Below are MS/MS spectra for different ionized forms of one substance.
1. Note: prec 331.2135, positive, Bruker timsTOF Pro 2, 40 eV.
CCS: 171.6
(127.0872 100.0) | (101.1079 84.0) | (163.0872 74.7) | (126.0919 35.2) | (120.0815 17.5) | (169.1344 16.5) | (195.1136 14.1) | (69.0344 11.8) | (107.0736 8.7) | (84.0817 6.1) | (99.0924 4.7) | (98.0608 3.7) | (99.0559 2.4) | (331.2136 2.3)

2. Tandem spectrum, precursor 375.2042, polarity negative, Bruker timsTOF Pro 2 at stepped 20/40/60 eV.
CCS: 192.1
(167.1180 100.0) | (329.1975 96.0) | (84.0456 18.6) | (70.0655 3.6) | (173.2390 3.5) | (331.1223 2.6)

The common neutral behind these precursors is 330.2062 from 331.2135 as [M+H]+; 330.2060 from 375.2042 as [M+HCOO]-.
- What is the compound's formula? C18H26N4O2
- Annotate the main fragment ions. from the [M+H]+ precursor, 163.0872 C9H11N2O+; 127.0872 C6H11N2O+; 126.0919 C7H12NO+; 120.0815 C8H10N+; 101.1079 C5H13N2+
- Annotation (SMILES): Cc1ccc(CCNC(=O)N2CCCN(C(=O)C3CC3)CC2)cn1
